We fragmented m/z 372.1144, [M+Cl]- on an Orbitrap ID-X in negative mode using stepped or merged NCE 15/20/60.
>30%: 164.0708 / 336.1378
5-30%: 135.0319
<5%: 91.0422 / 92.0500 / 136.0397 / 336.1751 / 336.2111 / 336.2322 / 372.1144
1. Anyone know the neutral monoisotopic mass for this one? 337.1460
2. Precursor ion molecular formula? C16H23ClN3O3S-
3. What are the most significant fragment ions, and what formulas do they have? 336.1378 C16H22N3O3S-; 136.0397 C7H6NO2-
4. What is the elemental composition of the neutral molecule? C16H23N3O3S
5. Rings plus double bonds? 7
6. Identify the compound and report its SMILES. CCOC(=O)c1ccc(NC(=S)NCCN2CCOCC2)cc1
